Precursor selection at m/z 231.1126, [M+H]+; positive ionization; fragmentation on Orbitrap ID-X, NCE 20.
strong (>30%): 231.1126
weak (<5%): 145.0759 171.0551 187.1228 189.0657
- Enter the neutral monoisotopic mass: 230.1055
- Formula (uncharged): C13H14N2O2
- State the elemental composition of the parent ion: C13H15N2O2+
- Compound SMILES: CC(C)c1c(C(=O)O)cnn1-c1ccccc1
